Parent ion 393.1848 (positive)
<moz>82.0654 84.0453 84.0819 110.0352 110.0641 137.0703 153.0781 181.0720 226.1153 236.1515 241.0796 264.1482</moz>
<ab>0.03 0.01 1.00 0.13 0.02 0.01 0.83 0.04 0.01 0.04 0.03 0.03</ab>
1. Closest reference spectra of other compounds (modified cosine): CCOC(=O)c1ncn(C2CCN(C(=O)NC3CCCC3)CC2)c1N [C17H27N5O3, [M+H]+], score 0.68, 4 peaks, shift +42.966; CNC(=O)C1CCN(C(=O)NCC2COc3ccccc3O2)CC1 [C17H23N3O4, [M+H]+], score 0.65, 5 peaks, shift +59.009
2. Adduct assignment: [M+H]+
3. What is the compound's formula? C18H22F2N6O2
4. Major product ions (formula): 181.0720 C7H9N4O2+; 110.0352 C4H4N3O+; 84.0819 C5H10N+; 82.0654 C5H8N+
5. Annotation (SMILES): Cc1c(C(=O)N(C)CC(=O)Nc2cc(F)cc(F)c2)nnn1C1CCNCC1
6. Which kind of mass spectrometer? Bruker timsTOF Pro 2
7. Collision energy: 40 eV
8. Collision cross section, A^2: 200.8
